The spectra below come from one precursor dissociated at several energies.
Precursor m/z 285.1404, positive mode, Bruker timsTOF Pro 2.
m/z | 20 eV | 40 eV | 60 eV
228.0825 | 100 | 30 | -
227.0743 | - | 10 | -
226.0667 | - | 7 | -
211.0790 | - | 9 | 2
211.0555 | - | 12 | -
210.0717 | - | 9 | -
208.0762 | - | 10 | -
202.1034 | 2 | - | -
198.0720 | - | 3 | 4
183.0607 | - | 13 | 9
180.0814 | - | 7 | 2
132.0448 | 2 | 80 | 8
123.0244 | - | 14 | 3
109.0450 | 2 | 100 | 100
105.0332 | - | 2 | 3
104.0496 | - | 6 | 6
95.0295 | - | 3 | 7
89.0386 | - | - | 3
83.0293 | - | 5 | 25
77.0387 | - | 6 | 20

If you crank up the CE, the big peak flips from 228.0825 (C14H11FNO+) to 109.0450 (C7H6F+).
adduct: [M+H]+
formula: C17H17FN2O
smiles: O=C(NC1CC1)c1ccccc1NCc1cccc(F)c1
